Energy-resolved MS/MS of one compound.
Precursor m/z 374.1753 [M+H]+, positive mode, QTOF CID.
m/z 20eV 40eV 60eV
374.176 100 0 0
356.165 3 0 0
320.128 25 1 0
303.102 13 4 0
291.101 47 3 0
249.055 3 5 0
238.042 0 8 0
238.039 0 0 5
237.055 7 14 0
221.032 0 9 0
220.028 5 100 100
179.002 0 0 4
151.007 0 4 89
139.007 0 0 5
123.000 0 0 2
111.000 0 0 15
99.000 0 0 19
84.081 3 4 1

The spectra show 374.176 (C19H25ClN5O+) as the strongest signal at low energy, with 220.028 (C10H7ClN3O+) taking its place at high energy.
1. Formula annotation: C19H24ClN5O
2. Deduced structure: Cc1nc(C(=O)N2CCC(NCC3CC3)CC2)nn1-c1ccc(Cl)cc1
3. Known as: 1-[1-(4-chlorophenyl)-5-methyl-1H-1,2,4-triazole-3-carbonyl]-N-(cyclopropylmethyl)piperidin-4-amine
